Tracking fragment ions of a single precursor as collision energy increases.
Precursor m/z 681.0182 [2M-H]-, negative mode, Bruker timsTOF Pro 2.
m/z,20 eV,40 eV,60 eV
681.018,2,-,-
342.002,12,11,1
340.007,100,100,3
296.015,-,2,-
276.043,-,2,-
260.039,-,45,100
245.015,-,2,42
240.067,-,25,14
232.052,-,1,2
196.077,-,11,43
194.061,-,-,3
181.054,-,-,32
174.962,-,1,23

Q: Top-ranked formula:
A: C14H12ClNO5S
Q: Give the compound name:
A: 3-chloro-4-[(3-hydroxyphenyl)(methyl)sulfamoyl]benzoic acid
Q: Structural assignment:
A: CN(c1cccc(O)c1)S(=O)(=O)c1ccc(C(=O)O)cc1Cl
